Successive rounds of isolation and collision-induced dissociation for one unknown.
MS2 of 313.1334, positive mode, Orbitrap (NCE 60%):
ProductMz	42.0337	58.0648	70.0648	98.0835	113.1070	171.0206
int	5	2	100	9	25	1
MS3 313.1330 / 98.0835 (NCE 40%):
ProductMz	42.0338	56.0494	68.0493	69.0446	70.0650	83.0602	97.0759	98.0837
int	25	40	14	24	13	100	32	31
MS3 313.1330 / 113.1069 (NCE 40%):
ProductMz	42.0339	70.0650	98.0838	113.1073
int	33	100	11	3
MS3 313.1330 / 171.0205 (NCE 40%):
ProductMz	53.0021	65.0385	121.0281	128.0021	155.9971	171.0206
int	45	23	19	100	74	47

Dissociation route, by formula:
C13H21N4O3S+, minus C8H11N2O3S gives C5H10N2+
C13H21N4O3S+, minus C7H8N2O3S gives C6H13N2+
Adduct	[M+H]+
Formula	C13H20N4O3S
Smiles	CN1CCN(CC(=O)Nc2ccc(S(N)(=O)=O)cc2)CC1
